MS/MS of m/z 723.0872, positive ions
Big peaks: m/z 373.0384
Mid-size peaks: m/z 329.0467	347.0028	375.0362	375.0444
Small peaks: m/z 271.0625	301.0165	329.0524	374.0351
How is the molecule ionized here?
[2M+Na]+
What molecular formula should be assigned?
C16H15ClN2O3S
Q: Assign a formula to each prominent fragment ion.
373.0384 C16H15ClN2NaO3S+
Instrument:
Bruker timsTOF Pro 2
Which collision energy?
60 eV
Collision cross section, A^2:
247.9
